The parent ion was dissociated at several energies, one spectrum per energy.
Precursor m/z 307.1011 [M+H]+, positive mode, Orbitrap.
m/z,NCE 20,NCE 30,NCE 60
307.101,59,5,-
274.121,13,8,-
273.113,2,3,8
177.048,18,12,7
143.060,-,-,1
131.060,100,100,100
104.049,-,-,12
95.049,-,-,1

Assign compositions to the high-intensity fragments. 177.048 C9H9N2S+, 131.060 C8H7N2+. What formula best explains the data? C17H14N4S. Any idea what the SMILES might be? Cc1nc(SCc2nc3ccccc3[nH]2)c2ccccc2n1. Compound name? 4-(1H-Benzoimidazol-2-ylmethylsulfanyl)-2-methyl-quinazoline.
